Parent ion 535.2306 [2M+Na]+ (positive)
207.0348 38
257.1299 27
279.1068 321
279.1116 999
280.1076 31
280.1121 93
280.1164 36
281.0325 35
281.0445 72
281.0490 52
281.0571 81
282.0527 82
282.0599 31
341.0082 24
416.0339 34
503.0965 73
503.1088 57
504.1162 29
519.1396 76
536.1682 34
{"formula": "C15H16N2O2", "rdbe": "9", "instrument": "Bruker timsTOF Pro 2", "collision_energy": "20 eV", "ccs": "218.7"}
